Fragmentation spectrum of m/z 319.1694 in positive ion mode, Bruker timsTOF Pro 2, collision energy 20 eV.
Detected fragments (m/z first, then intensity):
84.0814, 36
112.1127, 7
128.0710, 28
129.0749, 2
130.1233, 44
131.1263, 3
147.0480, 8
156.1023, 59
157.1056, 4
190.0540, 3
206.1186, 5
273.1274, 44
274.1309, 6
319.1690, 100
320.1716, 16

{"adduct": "[M+H]+", "formula": "C14H26N2O4S", "fragments": "273.1274 C12H21N2O3S+, 156.1023 C8H14NO2+, 130.1233 C7H16NO+, 128.0710 C6H10NO2+, 84.0814 C5H10N+", "rdbe": "3", "groups": "sulfone; urea; piperidine", "smiles": "CCOC1CCN(C(=O)NCC2(CS(C)(=O)=O)CC2)CC1"}
